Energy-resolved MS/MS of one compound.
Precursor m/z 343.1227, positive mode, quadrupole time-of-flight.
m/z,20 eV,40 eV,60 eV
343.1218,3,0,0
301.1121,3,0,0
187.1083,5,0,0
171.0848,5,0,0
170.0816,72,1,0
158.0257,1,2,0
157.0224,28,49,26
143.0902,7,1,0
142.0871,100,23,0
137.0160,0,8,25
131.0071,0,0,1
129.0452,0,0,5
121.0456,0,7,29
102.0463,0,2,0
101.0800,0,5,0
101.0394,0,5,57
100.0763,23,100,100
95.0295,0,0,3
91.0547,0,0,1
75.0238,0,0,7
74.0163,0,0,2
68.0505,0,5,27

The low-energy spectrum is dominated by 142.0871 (C7H12NO2+), the high-energy spectrum by 100.0763 (C5H10NO+).
Question: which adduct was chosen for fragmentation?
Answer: [M+H]+
Question: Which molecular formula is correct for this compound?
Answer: C16H20ClFN2O3
Question: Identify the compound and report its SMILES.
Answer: COC1CC(C(=O)NC(C)c2ccc(F)cc2Cl)N(C(C)=O)C1
